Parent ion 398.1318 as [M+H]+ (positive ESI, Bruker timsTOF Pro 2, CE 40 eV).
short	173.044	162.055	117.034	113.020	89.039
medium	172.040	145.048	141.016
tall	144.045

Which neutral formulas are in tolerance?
C21H17F2N3O3 (+1.8 ppm), C19H17ClFN7 (+6.9 ppm), C11H20F5N5O3S (+9.6 ppm), C15H24FNO8S (+9.7 ppm); 151 CHNOPSFCl formulas within 10 ppm
Provide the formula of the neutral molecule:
C21H17F2N3O3
Which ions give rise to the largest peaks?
144.045 C9H6NO+, 141.016 C7H3F2O+
What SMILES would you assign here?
O=C(c1ccc(F)c(F)c1)N1CCN(C(=O)c2cc3ccccc3c(=O)[nH]2)CC1
